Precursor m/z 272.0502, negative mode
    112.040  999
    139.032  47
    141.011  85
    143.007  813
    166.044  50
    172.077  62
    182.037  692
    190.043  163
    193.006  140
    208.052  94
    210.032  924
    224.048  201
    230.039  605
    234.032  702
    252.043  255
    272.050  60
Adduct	[M-H]-
Formula	C12H13ClFNO3
Groups	carboxylic acid, amide, benzene ring, aryl fluoride, aryl chloride
Smiles	CC(=O)N(Cc1c(F)cccc1Cl)C(C)C(=O)O
Instrument	Bruker timsTOF Pro 2
Collision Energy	stepped 20/40/60 eV
Ccs	180.5
